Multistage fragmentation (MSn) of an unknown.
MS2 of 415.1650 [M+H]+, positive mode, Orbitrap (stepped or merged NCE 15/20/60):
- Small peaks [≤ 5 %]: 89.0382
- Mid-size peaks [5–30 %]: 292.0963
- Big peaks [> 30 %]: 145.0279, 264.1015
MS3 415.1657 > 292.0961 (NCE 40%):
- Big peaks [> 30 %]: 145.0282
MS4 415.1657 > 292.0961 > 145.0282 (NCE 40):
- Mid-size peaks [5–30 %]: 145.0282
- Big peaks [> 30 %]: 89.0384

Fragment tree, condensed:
C25H23N2O4+ -(C7H9NO)-> C18H14NO3+ -(C9H9NO)-> C9H5O2+
{"formula": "C25H22N2O4", "smiles": "c1ccc2oc(C(=O)NC(Cc3ccccc3)C(=O)Nc3cccc(OC)c3)cc2c1", "name": "EiM08-08779"}
